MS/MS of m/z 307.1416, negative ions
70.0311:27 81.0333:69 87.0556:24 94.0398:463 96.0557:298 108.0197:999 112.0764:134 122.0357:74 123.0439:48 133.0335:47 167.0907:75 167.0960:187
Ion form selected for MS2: [M-H]-. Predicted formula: C14H20N4O4. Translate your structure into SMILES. CC(NC(=O)C1CCCC1)C(=O)Nc1cnn(CC(=O)O)c1. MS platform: Bruker timsTOF Pro 2. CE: 60 eV. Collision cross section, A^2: 169.6.
